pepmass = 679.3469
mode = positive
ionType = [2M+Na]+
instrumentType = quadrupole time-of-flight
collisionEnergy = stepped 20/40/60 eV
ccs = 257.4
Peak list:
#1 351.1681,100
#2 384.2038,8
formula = C19H24N2O3
